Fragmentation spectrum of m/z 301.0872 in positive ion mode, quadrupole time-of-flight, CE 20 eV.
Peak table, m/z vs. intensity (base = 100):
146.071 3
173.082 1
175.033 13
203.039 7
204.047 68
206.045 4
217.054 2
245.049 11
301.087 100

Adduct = [M+H]+
Formula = C13H12N6OS
Smiles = Cc1noc(CSc2nnc3n(C)c4ccccc4n23)n1
